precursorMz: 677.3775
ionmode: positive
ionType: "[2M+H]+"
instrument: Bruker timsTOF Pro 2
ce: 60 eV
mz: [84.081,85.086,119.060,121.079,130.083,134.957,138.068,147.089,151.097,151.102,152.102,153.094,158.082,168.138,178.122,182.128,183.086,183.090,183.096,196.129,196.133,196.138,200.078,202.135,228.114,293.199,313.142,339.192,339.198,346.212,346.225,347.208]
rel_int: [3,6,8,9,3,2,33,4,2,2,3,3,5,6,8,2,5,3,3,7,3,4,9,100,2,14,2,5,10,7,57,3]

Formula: C18H22N6O
Smiles: c1ccc2c(C3CCN(C(=O)Nc4c(C)n[nH]c4C)CC3)c[nH]c2n1
Name: N-(3,5-dimethyl-1H-pyrazol-4-yl)-4-{1H-pyrrolo[2,3-b]pyridin-3-yl}piperidine-1-carboxamide
